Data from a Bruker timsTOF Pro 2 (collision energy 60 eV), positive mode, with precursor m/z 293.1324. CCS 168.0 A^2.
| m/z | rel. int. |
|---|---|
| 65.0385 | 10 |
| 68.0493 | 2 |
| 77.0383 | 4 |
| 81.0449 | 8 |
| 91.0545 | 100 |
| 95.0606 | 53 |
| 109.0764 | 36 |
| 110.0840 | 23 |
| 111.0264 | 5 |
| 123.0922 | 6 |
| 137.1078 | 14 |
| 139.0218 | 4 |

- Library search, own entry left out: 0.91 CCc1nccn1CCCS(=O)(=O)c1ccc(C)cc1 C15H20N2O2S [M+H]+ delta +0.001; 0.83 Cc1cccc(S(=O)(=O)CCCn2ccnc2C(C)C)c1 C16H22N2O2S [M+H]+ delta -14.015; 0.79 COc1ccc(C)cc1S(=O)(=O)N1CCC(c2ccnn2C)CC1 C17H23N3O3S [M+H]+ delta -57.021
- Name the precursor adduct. [M+H]+
- Formula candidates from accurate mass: C15H20N2O2S (+2.0 ppm), C17H21ClO2 (+7.2 ppm), C9H20ClF3N4O (-9.1 ppm); 29 CHNOPSFCl formulas within 10 ppm
- Assigned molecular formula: C15H20N2O2S
- formula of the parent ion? C15H21N2O2S+
- Seeing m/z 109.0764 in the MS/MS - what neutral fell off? C9H12O2S
- Write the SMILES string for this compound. c1ccc(C)cc1S(=O)(=O)CCCn1cnc(C)c1C
